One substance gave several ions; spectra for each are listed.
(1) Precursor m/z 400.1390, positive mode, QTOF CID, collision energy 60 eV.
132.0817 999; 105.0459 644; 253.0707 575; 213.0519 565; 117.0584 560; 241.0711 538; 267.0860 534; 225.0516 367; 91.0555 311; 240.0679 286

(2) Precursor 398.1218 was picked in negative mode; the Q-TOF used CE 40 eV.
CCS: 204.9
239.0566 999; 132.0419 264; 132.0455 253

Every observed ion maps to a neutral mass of 399.1317 from 400.1390 as [M+H]+, 399.1291 from 398.1218 as [M-H]-.
{"formula": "C20H16F3N5O", "fragments": "from the [M-H]- precursor, 239.0566 C10H6F3N4-, 132.0455 C8H6NO-", "smiles": "O=C1Cc2ccccc2N1CCNc1cc(C(F)(F)F)nc(-c2ccncc2)n1"}
